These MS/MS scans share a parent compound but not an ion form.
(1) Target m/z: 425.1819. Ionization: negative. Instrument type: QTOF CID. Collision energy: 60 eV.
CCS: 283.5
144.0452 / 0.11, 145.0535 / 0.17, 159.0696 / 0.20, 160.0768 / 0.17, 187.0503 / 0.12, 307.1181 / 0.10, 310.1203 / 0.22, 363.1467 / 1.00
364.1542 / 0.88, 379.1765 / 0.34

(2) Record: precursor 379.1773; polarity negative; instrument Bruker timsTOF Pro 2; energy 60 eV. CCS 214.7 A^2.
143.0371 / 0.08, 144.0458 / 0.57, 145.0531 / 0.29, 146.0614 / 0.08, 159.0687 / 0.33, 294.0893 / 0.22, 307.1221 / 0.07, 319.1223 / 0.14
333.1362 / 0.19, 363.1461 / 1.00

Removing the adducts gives 380.1837 from 425.1819 as [M+HCOO]-, 380.1846 from 379.1773 as [M-H]-.
Q: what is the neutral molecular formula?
C21H24N4O3
Exercise: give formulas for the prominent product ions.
from the [M+HCOO]- precursor, 379.1765 C21H23N4O3-, 363.1467 C20H19N4O3-, 310.1203 C17H16N3O3-, 187.0503 C10H7N2O2-, 160.0768 C10H10NO-
Annotated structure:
CC1(C)C(=O)Nc2cc(C(=O)NCc3cccc(N4CCOCC4)n3)ccc21
Annotated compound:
3,3-dimethyl-N-{[6-(morpholin-4-yl)pyridin-2-yl]methyl}-2-oxo-2,3-dihydro-1H-indole-6-carboxamide
